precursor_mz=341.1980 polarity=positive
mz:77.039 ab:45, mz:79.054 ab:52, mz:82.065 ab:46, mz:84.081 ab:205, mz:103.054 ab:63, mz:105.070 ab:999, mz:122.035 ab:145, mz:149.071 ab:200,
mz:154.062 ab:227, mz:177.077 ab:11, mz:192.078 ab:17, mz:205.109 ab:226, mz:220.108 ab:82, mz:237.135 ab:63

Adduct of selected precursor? [M+H]+. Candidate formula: C19H24N4O2. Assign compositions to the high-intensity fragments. 205.109 C10H13N4O+; 154.062 C6H8N3O2+; 122.035 C5H4N3O+; 105.070 C8H9+; 84.081 C5H10N+. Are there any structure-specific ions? 84.081 = tetrahydropyridinium (piperidine type), 77.039 = phenyl. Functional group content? ester; methoxy; tertiary amine; benzene ring; piperidine. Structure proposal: COC(=O)c1ccc(NC2CCN(C(C)c3ccccc3)CC2)nn1. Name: methyl 6-{[1-(1-phenylethyl)piperidin-4-yl]amino}pyridazine-3-carboxylate. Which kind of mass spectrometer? Bruker timsTOF Pro 2. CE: 40 eV. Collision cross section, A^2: 180.1.
